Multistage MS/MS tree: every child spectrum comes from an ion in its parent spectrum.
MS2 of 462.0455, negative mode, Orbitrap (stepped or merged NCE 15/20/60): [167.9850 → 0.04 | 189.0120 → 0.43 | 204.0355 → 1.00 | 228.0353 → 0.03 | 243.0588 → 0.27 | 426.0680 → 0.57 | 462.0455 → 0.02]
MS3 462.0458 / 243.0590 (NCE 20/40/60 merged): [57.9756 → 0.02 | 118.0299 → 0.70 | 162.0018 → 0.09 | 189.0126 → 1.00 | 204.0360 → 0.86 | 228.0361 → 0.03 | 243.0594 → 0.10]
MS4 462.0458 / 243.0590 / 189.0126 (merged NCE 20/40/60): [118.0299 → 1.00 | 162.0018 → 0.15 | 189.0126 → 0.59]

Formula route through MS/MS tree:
C21H18Cl2N3O3S-, minus C8H7Cl2NO2 gives C13H11N2OS-, minus C4H6 gives C9H5N2OS-
How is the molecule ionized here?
[M+Cl]-
Empirical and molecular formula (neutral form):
C21H18ClN3O3S
Which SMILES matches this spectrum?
COc1ccc(-c2cn3c(CC(=O)Nc4ccc(OC)c(Cl)c4)csc3n2)cc1
